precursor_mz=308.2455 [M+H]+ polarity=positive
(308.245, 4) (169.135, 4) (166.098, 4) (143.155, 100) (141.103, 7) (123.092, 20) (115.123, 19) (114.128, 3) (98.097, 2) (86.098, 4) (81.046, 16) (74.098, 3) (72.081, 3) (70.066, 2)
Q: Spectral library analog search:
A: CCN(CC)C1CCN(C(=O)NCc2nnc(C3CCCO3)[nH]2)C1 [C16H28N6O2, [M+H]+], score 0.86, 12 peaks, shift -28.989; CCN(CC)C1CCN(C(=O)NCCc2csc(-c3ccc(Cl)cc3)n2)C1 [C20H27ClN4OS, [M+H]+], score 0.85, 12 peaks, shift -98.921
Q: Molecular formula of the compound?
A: C16H29N5O
Q: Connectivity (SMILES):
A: CCN(CC)C1CCN(C(=O)NCc2ccn(C(C)C)n2)C1
Q: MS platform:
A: Bruker timsTOF Pro 2
Q: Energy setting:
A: 20/40/60 eV combined
Q: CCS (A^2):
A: 249.9
